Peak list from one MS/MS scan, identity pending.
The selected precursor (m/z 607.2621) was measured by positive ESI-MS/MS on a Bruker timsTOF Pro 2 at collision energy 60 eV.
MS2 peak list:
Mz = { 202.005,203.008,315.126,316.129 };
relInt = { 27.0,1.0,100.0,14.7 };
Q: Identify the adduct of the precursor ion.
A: [2M+Na]+
Q: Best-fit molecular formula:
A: C14H20N4OS
Q: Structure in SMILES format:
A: O=C(NCc1cn2ccsc2n1)N1CCCCCCC1
